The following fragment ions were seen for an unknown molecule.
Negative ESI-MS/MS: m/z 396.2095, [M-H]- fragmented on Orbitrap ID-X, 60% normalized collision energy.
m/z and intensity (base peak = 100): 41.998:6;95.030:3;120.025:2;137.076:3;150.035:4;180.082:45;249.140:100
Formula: C23H28FN3O2
Name: N3-[(4-FLUOROPHENYL)METHYL]-3-METHYL-N1-(2-PHENYLETHYL)PIPERIDINE-1,3-DICARBOXAMIDE
Smiles: CC1(C(=O)NCc2ccc(F)cc2)CCCN(C(=O)NCCc2ccccc2)C1
